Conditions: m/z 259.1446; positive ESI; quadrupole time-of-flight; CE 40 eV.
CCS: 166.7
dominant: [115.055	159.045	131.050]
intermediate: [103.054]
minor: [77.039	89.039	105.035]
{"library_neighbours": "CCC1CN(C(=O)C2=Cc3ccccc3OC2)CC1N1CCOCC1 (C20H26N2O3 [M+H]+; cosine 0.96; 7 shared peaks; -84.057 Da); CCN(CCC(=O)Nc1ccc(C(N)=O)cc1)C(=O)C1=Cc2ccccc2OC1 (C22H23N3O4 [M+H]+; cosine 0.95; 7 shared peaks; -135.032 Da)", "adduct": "[M+H]+", "formula": "C15H18N2O2", "fragments": "159.045 C10H7O2+; 131.050 C9H7O+; 115.055 C9H7+; 103.054 C8H7+; 89.039 C7H5+; 77.039 C6H5+", "diagnostic_ions": "77.039 = phenyl", "rdbe": "8", "groups": "amide; tertiary amine; benzene ring; piperazine", "smiles": "CN1CCN(C(=O)C2=Cc3ccccc3OC2)CC1"}
